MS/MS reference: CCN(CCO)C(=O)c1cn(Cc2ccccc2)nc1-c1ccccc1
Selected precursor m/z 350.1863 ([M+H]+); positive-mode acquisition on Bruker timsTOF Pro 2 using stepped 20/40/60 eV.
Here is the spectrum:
m/z=65.039 | i=2; m/z=91.054 | i=100; m/z=171.055 | i=4; m/z=180.139 | i=3; m/z=235.123 | i=3; m/z=261.103 | i=63; m/z=350.187 | i=22
